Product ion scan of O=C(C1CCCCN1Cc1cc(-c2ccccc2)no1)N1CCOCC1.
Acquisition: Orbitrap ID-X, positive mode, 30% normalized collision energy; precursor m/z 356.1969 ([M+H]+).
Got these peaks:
96.0807 118 C6H10N+
158.0601 23 C10H8NO+
213.1387 87 C14H17N2+
241.1335 999 C15H17N2O+
